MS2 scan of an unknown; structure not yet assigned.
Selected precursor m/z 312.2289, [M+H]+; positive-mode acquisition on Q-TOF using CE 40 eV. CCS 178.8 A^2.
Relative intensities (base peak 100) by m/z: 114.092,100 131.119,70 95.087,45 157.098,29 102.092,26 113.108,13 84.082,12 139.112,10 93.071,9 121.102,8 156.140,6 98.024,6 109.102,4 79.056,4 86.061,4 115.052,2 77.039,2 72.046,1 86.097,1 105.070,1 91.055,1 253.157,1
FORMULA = C16H29N3O3
SMILES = CCCNC(=O)CCNC(=O)NC1CCCC12CCOCC2
